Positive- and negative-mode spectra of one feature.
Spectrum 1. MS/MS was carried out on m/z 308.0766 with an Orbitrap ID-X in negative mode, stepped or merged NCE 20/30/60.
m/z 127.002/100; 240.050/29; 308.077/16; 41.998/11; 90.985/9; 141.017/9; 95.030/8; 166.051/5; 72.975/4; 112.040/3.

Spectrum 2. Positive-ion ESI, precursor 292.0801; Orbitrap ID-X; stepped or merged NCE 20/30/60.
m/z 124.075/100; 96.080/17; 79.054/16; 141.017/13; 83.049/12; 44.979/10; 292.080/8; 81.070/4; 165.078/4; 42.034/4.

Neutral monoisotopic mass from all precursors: 309.0839 from 308.0766 as [M-H]-, 309.0834 from 292.0801 as [M+H-H2O]+.
FORMULA: C15H16FNO3S
FRAGMENTS: from the [M+H-H2O]+ precursor, 141.017 C7H6FS+; 124.075 C7H10NO+; 96.080 C6H10N+; 83.049 C5H7O+; 79.054 C6H7+
SMILES: CC(O)(CNC(=O)CSc1ccc(F)cc1)c1ccco1
